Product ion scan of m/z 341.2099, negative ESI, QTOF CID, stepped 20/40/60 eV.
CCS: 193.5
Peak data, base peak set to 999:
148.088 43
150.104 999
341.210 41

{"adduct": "[M-H]-", "neutral_mass": "342.2168", "formula": "C18H26N6O", "groups": "urea, piperidine, imidazole, pyrazole", "smiles": "O=C(NCc1ccn(C2CCCC2)n1)N1CCCCC1c1ncc[nH]1"}
